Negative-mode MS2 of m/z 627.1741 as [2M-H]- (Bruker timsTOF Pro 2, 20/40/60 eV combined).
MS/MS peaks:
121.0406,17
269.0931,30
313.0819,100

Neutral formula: C16H14N2O5
Fragment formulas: 313.0819 C16H13N2O5-, 269.0931 C15H13N2O3-, 121.0406 C6H5N2O-
Best-matching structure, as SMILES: c1(C(=O)O)ccc(C(=O)NCc2ccc3c(c2)OCCO3)cn1
Name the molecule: 5-{[(2,3-dihydro-1,4-benzodioxin-6-yl)methyl]carbamoyl}pyridine-2-carboxylic acid
